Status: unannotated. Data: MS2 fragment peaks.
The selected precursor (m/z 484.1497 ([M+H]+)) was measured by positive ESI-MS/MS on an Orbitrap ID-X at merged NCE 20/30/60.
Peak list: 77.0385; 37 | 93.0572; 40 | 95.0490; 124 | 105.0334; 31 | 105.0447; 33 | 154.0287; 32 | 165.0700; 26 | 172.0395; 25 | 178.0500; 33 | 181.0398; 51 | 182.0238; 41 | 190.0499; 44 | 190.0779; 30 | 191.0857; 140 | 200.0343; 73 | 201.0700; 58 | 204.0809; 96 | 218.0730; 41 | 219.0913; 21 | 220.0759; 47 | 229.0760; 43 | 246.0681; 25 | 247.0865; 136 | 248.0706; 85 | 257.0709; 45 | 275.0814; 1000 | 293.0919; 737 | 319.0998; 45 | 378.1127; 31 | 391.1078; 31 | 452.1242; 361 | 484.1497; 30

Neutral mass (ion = [M+H]+): 484.1497 - 1.0073 = 483.1424 Da.
There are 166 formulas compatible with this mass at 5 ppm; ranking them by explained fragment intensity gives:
C22H22ClN7O4 +0.5 ppm, 100%
C21H22N7O5P +0.9 ppm, 100%
C27H21N3O6 -1.3 ppm, 100%
C17H19F2N9O6 -0.4 ppm, 99%
C25H23F2N3O3S -0.8 ppm, 98%
Result: C27H21N3O6 (-1.3 ppm, RDBE 19). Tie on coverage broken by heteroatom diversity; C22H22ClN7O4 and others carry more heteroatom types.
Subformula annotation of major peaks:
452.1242 C26H18N3O5+, loss of methanol (CH4O)
275.0814 C17H11N2O2+, loss of C10H11NO4
257.0709 C17H9N2O+, loss of C10H13NO5
247.0865 C16H11N2O+, loss of C11H11NO5
200.0343 C11H6NO3+, loss of C16H16N2O3
190.0499 C10H8NO3+, loss of C17H14N2O3
181.0398 C11H5N2O+, loss of C16H17NO5
Cleavage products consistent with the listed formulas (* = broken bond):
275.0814 *C(=O)c1c(-c2ccccc2)c(-c2ccccc2)n[nH]c1=O
247.0865 *c1c(-c2ccccc2)c(-c2ccccc2)n[nH]c1=O
Output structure COC(=O)c1ccc(C(=O)OC)c(NC(=O)c2c(-c3ccccc3)c(-c3ccccc3)n[nH]c2=O)c1, formula C27H21N3O6.
